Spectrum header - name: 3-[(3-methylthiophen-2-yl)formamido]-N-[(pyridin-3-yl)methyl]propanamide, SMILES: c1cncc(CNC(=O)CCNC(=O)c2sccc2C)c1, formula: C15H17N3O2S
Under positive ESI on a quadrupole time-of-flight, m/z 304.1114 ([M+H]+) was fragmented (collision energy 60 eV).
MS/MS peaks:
125.0060;100
97.0108;26
92.0502;7
109.0760;3
80.0498;3
